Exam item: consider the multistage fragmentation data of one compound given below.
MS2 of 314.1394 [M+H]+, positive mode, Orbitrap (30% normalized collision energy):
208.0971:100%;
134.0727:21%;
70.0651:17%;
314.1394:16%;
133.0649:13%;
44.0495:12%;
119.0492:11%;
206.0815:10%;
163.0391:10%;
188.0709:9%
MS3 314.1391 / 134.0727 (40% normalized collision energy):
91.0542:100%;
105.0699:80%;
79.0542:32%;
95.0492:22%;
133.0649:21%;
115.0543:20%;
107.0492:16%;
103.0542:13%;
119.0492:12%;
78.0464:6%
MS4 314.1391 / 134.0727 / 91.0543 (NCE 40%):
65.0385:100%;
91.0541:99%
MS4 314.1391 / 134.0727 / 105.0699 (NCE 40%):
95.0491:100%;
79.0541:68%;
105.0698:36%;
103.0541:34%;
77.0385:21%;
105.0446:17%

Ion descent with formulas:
C18H20NO4+, minus C9H10NO3 gives C9H10O+, minus C2H3O gives C7H7+
C18H20NO4+, minus C9H10NO3 gives C9H10O+, minus CHO gives C8H9+
formula	C18H19NO4
smiles	c12ccccc1OCCN(CCOc1cccc(C(=O)O)c1)C2
